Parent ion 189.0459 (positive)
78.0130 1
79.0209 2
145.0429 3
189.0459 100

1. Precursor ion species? [M+H-H2O]+
2. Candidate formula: C10H7FN2O2
3. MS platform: Orbitrap ID-X
4. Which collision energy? NCE 20
